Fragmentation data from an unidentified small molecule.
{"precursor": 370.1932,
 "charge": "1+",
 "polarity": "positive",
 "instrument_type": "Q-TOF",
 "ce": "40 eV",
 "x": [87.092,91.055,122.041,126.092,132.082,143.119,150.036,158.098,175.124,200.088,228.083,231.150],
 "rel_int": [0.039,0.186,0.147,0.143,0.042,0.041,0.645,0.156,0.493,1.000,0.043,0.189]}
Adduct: [M+H]+
Formula: C21H24FN3O2
Smiles: CCC(=O)N1CCC(NC(C(=O)Nc2ccc(F)cc2)c2ccccc2)C1
